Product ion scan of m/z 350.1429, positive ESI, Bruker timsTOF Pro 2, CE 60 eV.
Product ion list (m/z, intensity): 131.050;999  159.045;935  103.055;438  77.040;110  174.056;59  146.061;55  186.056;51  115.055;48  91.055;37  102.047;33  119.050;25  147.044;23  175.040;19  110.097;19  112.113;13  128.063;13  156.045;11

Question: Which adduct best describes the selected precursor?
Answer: [M+H]+
Question: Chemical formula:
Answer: C18H23NO4S
Question: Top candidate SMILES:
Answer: CCC1CCCCN1C(=O)c1oc2ccccc2c1CS(C)(=O)=O
